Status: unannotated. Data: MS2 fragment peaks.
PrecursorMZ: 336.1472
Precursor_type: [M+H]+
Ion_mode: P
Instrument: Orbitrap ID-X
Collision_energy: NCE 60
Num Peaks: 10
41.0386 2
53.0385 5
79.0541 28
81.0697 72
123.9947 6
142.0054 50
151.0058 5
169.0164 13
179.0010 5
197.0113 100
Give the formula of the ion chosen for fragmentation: C17H23ClN3O2+. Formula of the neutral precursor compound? C17H22ClN3O2. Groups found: amide; pyridine; imidazole; aryl chloride. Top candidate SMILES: c1(Cl)ccn2c(C(=O)NC3CCC(OC(C)C)CC3)ncc2c1.
